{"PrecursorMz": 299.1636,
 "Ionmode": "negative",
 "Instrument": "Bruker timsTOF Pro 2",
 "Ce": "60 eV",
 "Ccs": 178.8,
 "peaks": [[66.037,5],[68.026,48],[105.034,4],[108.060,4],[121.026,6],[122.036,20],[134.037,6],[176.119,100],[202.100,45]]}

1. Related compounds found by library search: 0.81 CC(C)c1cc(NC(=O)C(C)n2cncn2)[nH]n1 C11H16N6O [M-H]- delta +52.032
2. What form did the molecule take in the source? [M-H]-
3. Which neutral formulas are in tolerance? C15H20N6O (+3.4 ppm), C10H26FN4O3P (-5.9 ppm), C11H26ClFN4O2 (-6.5 ppm), C14H24N2O5 (+7.8 ppm); 21 CHNOPSFCl formulas within 10 ppm
4. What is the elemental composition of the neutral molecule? C15H20N6O
5. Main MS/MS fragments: 202.100 C11H12N3O-, 176.119 C10H14N3-, 134.037 C6H4N3O-, 122.036 C5H4N3O-, 68.026 C2H2N3-
6. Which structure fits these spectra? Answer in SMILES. CC(C(=O)Nc1cc(C2CC3CCC2C3)[nH]n1)n1cncn1
